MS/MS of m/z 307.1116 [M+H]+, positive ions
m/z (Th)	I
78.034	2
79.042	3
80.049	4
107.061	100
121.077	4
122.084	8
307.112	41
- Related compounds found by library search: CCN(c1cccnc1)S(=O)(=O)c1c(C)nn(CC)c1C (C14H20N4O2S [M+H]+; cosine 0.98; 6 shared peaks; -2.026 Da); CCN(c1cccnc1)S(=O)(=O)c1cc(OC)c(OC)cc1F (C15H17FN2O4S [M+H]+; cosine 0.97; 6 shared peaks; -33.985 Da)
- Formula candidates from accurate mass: C8H18N8OS2 (-0.6 ppm), C7H20ClFN6O2S (+0.7 ppm), C15H18N2O3S (+1.7 ppm), C9H21Cl2FN4O2 (+5.8 ppm); 50 CHNOPSFCl formulas within 10 ppm
- Elemental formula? C15H18N2O3S
- What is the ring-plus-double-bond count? 8
- In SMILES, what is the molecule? CCOc1ccc(S(=O)(=O)N(CC)c2cccnc2)cc1
- Which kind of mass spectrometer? Bruker timsTOF Pro 2
- Which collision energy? 20/40/60 eV combined
- CCS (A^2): 174.0
